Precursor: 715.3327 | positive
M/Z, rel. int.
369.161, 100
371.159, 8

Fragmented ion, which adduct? [2M+Na]+. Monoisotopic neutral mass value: 346.1715. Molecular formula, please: C19H26N2O2S. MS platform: Bruker timsTOF Pro 2. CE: 60 eV. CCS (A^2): 264.8.
